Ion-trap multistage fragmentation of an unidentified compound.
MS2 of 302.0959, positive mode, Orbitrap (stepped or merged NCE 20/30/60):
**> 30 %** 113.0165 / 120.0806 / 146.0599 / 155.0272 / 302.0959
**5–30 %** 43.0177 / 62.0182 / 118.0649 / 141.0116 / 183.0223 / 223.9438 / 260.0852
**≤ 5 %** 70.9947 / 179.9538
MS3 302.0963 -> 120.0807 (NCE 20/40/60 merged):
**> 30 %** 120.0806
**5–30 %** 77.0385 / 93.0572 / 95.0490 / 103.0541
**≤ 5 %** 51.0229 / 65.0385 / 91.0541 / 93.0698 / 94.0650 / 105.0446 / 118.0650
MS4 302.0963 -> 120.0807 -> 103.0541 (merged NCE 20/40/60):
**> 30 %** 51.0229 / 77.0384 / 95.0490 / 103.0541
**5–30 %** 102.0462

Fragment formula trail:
C15H16N3O2S+ -(C7H6N2O2S)-> C8H10N+ -(H3N)-> C8H7+
Question: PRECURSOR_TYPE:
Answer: [M+H]+
Question: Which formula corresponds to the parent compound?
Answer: C15H15N3O2S
Question: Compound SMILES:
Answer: CC(=O)Nc1nc(CC(=O)N2CCc3ccccc32)cs1
